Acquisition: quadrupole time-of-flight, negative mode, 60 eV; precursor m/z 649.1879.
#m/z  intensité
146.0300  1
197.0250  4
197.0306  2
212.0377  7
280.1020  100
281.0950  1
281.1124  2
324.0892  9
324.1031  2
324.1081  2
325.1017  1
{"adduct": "[2M-H]-", "neutral_mass": "325.0984", "formula": "C15H19NO5S", "smiles": "S(=O)(=O)(c1ccc2c(c1)CCCO2)N1CCC(C)(C(=O)O)C1"}
